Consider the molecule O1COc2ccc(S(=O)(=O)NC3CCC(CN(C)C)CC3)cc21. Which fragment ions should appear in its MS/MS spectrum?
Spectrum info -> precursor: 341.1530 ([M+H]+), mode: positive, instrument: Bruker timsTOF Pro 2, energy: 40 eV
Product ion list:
below 5%	238.1068
5-30%	137.0234 139.0396 140.1424 [C9H18N+] 202.0201
above 30% of base peak	95.0861 [C7H11+] 121.0291 [C7H5O2+] 184.9911 [C7H5O4S+]
Ion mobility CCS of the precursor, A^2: 188.8
